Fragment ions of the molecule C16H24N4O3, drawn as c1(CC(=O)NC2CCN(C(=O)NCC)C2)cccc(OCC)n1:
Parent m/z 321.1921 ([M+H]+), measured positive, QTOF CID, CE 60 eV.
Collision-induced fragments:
LARGE (above 30% of base peak):
135.0560	108.0447	80.0496
MEDIUM (5-30%):
136.0765	136.0396	117.0454	90.0342	81.0336	70.0653
SMALL (below 5%):
177.0665	164.0713	113.0719	92.0498	91.0545	85.0397	77.0390
